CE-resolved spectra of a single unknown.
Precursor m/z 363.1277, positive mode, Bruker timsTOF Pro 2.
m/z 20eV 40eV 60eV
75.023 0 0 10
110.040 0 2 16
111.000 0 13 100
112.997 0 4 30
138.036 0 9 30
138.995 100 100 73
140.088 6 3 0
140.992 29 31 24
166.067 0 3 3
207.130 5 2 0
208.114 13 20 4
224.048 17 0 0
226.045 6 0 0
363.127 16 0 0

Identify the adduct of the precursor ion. [M+H]+. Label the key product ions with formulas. 224.048 C11H11ClNO2+, 208.114 C12H15FNO+, 138.036 C7H5FNO+, 111.000 C6H4Cl+, 110.040 C6H5FN+. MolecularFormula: C19H20ClFN2O2. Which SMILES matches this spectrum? CCN(C(=O)CCCNC(=O)c1ccc(Cl)cc1)c1ccc(F)cc1. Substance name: 4-[(4-chlorophenyl)formamido]-N-ethyl-N-(4-fluorophenyl)butanamide.
